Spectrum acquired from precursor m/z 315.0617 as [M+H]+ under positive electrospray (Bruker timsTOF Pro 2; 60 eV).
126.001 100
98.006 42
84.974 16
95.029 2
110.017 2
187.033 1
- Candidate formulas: C13H12F2N2O3S (+2.4 ppm), C18H15ClOS (+3.9 ppm), C11H14F3O5P (+4.2 ppm), C8H15FN4O4S2 (+8.1 ppm); 81 CHNOPSFCl formulas within 10 ppm
- Formula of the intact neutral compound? C13H12F2N2O3S
- Structure, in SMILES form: COc1ccc(NC(=O)c2csc(C)n2)cc1OC(F)F
